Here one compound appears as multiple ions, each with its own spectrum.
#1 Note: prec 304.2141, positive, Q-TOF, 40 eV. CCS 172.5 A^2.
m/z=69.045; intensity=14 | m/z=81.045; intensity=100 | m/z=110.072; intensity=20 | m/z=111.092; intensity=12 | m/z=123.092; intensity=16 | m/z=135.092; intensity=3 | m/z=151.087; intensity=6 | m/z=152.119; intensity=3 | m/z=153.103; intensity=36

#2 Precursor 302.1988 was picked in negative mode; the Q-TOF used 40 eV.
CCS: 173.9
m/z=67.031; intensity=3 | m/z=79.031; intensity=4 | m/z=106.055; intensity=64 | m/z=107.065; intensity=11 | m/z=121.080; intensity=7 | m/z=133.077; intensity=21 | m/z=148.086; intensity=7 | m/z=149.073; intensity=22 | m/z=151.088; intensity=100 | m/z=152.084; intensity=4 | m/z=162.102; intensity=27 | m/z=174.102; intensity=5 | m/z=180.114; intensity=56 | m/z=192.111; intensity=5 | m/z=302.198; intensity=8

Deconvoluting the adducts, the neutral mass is 303.2068 from 304.2141 as [M+H]+; 303.2061 from 302.1988 as [M-H]-.
Formula	C16H25N5O
Fragments	from the [M+H]+ precursor, 153.103 C8H13N2O+, 123.092 C7H11N2+, 110.072 C5H8N3+, 81.045 C4H5N2+, 69.045 C3H5N2+
Smiles	CC(C)n1cncc1CNCC1CCCOC1c1cn[nH]c1
